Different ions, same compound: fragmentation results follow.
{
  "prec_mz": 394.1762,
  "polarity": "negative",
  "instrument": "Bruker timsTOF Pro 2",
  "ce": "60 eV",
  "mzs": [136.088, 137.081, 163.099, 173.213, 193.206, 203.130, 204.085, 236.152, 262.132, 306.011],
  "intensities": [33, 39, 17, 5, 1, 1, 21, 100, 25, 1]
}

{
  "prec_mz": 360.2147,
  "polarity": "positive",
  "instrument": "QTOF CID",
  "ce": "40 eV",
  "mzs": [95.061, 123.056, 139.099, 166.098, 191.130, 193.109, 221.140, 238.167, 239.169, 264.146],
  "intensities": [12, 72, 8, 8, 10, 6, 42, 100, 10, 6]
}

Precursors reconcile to 359.2068 from 394.1762 as [M+Cl]-; 359.2074 from 360.2147 as [M+H]+.
{"formula": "C17H25N7O2", "fragments": "from the [M+Cl]- precursor, 262.132 C12H16N5O2-; 236.152 C11H18N5O-; 163.099 C8H11N4-; 137.081 C6H9N4-; 136.088 C7H10N3-", "smiles": "C1COCC(Nc2cc(N(C)C)ncn2)C1NC(=O)Cn1cncc1C"}
